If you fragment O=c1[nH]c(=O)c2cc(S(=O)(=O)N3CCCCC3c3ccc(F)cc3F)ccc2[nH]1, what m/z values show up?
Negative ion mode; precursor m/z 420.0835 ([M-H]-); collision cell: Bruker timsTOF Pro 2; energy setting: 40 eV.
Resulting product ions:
- MEDIUM [5 to 30%]: 176.023 223.990
- LARGE [over 30%]: 160.027 [C8H4N2O2-] 420.085 [C19H16F2N3O4S-]
CCS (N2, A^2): 191.6
